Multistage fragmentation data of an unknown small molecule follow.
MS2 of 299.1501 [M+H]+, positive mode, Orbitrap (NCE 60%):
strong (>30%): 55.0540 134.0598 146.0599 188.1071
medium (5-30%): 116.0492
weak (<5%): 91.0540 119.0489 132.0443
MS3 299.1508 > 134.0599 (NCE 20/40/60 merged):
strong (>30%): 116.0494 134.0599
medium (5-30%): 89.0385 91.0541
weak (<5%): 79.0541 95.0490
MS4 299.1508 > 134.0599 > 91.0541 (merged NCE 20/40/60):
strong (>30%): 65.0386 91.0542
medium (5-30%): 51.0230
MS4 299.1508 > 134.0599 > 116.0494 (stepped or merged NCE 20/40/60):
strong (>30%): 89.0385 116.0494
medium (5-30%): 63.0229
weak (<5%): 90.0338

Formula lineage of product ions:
C16H19N4O2+ -(C8H11N3O)-> C8H8NO+ -(CHNO)-> C7H7+
C16H19N4O2+ -(C8H11N3O)-> C8H8NO+ -(H2O)-> C8H6N+
FORMULA: C16H18N4O2
SMILES: CC(C)C(C(=O)Nc1cn[nH]c1)N1Cc2ccccc2C1=O
